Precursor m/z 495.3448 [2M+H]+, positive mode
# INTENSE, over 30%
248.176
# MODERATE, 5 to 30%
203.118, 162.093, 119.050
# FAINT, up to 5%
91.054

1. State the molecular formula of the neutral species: C14H21N3O
2. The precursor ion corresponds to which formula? C28H43N6O2+
3. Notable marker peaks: 91.054 = benzyl/tropylium
4. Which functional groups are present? amide; primary amine; tertiary amine; benzene ring; pyrrolidine
5. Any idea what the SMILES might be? C1C(N)CCN1C(=O)c1cccc(CN(C)C)c1
6. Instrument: Bruker timsTOF Pro 2
7. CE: 20/40/60 eV combined
8. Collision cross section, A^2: 221.1
